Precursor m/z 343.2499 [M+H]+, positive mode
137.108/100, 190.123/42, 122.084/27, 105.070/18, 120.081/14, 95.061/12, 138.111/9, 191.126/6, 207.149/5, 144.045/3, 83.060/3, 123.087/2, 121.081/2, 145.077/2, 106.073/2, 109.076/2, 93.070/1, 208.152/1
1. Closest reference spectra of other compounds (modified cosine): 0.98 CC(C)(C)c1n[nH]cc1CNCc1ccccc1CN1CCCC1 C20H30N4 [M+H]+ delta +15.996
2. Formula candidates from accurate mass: C20H30N4O (+1.9 ppm), C19H35ClN2O (-3.4 ppm), C19H34O5 (+5.8 ppm), C17H34N4OS (-7.9 ppm); 14 CHNOPSFCl formulas within 10 ppm
3. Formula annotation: C20H30N4O
4. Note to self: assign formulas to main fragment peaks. 190.123 C12H16NO+, 137.108 C8H13N2+, 122.084 C7H10N2+
5. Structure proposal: CC(C)(C)c1n[nH]cc1CNCc1ccccc1CN1CCOCC1
6. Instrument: Bruker timsTOF Pro 2
7. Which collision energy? 40 eV
8. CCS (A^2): 181.8
